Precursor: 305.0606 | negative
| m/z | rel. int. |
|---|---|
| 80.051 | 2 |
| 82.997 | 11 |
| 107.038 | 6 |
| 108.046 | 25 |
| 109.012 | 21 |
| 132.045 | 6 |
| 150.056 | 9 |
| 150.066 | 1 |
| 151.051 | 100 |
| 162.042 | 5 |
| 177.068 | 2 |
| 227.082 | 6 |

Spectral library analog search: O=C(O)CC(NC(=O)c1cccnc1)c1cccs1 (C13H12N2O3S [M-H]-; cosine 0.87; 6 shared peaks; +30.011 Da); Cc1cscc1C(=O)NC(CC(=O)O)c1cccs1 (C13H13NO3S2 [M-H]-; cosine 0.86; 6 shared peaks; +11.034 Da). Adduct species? [M-H]-. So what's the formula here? C14H14N2O4S. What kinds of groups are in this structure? carboxylic acid; amide; pyridine; thiophene. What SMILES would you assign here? Cn1cc(C(=O)NC(CC(=O)O)c2cccs2)ccc1=O. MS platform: Bruker timsTOF Pro 2. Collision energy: 40 eV. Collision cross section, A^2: 173.2.
